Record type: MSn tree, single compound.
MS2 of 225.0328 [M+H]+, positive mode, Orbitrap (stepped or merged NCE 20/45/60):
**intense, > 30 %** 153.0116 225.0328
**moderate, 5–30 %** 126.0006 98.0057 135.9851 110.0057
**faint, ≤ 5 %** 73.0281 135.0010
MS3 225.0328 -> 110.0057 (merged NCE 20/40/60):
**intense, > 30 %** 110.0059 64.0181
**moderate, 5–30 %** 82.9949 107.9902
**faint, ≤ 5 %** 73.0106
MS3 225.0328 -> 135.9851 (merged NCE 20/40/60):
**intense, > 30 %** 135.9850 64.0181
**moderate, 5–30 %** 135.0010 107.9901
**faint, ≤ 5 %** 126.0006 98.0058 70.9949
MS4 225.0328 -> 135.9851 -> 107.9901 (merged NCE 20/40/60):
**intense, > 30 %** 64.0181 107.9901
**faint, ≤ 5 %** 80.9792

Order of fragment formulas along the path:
C9H9N2O3S+ -(C3H7NO2)-> C6H2NOS+ -(CO)-> C5H2NS+
Q: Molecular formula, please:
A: C9H8N2O3S
Q: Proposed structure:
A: c1(=O)c2sccc2ncn1CCC(=O)O
